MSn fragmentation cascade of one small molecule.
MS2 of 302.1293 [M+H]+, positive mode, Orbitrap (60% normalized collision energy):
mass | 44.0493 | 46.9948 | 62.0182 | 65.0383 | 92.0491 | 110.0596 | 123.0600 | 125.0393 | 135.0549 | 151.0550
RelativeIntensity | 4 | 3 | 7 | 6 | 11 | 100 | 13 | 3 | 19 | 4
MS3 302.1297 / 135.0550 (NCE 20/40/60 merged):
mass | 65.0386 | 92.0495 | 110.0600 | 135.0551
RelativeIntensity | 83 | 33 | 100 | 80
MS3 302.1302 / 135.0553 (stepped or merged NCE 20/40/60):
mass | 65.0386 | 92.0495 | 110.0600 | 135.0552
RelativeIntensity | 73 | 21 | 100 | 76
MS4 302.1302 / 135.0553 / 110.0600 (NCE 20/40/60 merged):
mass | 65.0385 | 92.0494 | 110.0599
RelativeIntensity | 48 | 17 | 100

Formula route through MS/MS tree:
C16H17FN3O2+, minus C9H10FNO gives C7H7N2O+
C16H17FN3O2+, minus C9H10FNO gives C7H7N2O+
Question: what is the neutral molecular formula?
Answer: C16H16FN3O2
Question: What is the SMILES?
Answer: O=C(NCc1ccccn1)N1CCOc2cccc(F)c2C1
